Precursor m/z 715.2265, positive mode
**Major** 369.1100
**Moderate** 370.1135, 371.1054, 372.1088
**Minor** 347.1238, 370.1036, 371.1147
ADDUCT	[2M+Na]+
FORMULA	C17H19ClN4O2
INSTRUMENT	Bruker timsTOF Pro 2
COLLISION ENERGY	stepped 20/40/60 eV
CCS	260.4
